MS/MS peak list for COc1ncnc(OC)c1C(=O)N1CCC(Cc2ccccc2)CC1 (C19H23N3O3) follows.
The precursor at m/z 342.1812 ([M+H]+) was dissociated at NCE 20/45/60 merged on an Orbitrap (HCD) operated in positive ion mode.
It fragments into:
'342.1808': 0.684
'167.0449': 1.000
'117.0695': 0.027
'91.0538': 0.111
'42.0337': 0.364
